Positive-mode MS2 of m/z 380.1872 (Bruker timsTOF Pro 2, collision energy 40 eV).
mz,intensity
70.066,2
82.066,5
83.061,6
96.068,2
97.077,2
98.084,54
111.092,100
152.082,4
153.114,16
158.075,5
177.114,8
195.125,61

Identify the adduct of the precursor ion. [M+H]+
What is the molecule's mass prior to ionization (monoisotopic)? 379.1790
Which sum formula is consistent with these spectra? C16H25N7O2S
Can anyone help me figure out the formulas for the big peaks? 195.125 C9H15N4O+, 111.092 C6H11N2+, 98.084 C5H10N2+
Any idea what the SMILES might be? Cc1nc(CN2CCN(CC(=O)Nc3nnc(C(C)(C)C)s3)CC2)no1
